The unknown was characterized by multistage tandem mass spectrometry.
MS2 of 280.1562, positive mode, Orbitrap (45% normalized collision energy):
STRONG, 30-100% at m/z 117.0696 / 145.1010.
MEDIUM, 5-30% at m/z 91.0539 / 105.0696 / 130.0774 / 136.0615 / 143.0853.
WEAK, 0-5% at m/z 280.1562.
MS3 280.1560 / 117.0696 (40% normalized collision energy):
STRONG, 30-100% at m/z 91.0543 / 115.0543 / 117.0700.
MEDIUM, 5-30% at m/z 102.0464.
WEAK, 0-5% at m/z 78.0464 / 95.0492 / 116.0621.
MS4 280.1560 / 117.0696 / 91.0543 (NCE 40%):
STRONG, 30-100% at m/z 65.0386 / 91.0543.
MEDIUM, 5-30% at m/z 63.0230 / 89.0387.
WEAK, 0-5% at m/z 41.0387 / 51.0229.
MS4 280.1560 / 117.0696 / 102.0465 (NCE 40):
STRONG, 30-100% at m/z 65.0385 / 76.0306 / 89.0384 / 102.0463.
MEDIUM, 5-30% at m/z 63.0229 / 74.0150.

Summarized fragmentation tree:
C16H18N5+, minus C7H9N5 gives C9H9+, minus C2H2 gives C7H7+
C16H18N5+, minus C7H9N5 gives C9H9+, minus CH3 gives C8H6+
{"adduct": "[M+H]+", "formula": "C16H17N5", "smiles": "C1CCC(CNc2ncnc3[nH]ncc23)c2ccccc21"}
